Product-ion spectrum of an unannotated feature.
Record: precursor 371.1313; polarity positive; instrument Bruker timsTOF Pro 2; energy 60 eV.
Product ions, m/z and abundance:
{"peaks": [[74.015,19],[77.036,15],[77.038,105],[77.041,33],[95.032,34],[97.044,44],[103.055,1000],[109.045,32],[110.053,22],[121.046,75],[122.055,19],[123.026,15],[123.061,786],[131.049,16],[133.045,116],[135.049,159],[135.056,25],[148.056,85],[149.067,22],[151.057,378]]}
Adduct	[M+H]+
Formula	C19H16F2N4O2
Smiles	c1(C(=O)NC2CCOc3ccc(F)cc32)cn(-c2ccc(F)cc2C)nn1
Name	1-(4-fluoro-2-methylphenyl)-N-(6-fluoro-3,4-dihydro-2H-1-benzopyran-4-yl)-1H-1,2,3-triazole-4-carboxamide
